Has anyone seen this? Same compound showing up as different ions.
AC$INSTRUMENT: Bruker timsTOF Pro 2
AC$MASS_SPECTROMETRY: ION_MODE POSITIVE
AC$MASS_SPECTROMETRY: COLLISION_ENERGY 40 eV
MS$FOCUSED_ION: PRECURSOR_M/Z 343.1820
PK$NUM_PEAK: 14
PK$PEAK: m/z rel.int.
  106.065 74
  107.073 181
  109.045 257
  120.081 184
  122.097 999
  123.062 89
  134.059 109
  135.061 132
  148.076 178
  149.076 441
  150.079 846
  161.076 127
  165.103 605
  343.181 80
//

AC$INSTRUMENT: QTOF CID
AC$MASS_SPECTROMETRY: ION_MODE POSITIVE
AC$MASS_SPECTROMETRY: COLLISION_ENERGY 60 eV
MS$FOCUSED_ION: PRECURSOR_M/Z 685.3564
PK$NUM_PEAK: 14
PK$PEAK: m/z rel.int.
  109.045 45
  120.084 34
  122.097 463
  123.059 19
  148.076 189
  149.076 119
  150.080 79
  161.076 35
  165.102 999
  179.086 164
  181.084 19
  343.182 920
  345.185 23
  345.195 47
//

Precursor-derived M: 342.1747 from 343.1820 as [M+H]+, 342.1746 from 685.3564 as [2M+H]+.
Question: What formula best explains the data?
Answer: C20H23FN2O2
Question: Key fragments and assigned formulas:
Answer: from the [M+H]+ precursor, 165.103 C9H13N2O+; 150.079 C8H10N2O+; 149.076 C10H10F+; 122.097 C8H12N+; 109.045 C7H6F+
Question: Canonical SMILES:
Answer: CN(C)c1cccc(C(=O)NC2(c3cccc(F)c3)CCOCC2)c1
